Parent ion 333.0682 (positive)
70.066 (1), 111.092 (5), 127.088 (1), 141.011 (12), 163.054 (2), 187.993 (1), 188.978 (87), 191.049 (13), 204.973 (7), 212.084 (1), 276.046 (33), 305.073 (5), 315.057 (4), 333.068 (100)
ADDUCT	[M+H]+
FORMULA	C13H17ClN2O4S
PRECURSOR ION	C13H18ClN2O4S+
FRAGMENTS	276.046 C11H15ClNO3S+; 191.049 C6H11N2O3S+; 188.978 C7H6ClO2S+
SMILES	COc1ccc(Cl)c(S(=O)(=O)NC2C(=O)NCC2(C)C)c1
INSTRUMENT	Bruker timsTOF Pro 2
COLLISION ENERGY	20 eV
